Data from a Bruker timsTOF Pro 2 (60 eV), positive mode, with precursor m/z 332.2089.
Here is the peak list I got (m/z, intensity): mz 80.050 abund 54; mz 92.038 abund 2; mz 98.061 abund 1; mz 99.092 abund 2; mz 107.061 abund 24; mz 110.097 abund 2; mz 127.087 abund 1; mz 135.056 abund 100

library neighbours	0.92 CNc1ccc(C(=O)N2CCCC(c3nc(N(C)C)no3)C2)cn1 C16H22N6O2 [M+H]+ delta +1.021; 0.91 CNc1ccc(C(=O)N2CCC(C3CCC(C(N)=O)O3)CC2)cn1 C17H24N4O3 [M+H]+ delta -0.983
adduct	[M+H]+
neutral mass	331.2008
candidate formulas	C12H28F3N5S (-0.4 ppm), C17H25N5O2 (+2.4 ppm), C14H29ClF3N3 (+4.3 ppm); 17 CHNOPSFCl formulas within 10 ppm
formula	C17H25N5O2
smiles	CNc1ccc(C(=O)NC2CCN(C3CCN(C)C3=O)CC2)cn1
